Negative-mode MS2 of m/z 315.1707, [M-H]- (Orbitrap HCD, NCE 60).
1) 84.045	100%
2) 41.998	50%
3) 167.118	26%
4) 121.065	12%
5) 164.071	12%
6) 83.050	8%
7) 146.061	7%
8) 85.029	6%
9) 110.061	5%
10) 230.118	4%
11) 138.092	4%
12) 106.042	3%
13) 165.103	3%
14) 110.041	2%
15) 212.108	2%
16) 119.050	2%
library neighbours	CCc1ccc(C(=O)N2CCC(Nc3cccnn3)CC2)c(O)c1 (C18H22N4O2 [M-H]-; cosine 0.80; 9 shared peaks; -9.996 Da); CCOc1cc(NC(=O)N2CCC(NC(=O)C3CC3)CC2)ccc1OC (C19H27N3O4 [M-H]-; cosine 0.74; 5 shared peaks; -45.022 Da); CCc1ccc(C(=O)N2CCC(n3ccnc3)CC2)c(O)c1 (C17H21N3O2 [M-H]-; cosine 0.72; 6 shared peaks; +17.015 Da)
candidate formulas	C13H25ClN6O (+0.4 ppm), C18H24N2O3 (-2.3 ppm), C9H26FN6O3P (-2.6 ppm), C10H26ClFN6O2 (-3.2 ppm), C18H27ClF2 (+3.3 ppm); 13 CHNOPSFCl formulas within 5 ppm
formula	C18H24N2O3
precursor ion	C18H23N2O3-
smiles	CCc1ccc(O)c(C(=O)N2CCC(NC(=O)C3CC3)CC2)c1
